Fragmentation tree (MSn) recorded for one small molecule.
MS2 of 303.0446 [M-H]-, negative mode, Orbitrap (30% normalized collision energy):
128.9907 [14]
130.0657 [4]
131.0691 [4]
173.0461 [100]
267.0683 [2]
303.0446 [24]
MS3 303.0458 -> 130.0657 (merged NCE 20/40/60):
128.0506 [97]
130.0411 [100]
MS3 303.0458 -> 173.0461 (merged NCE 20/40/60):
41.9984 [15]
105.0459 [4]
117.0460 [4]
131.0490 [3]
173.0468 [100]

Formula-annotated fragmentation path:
C14H9ClFN4O- -(C6H4ClF)-> C8H5N4O-
Question: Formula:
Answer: C14H10ClFN4O
Question: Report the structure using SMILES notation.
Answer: Cc1ccn2c(NC(=O)c3cc(F)ccc3Cl)nnc2c1
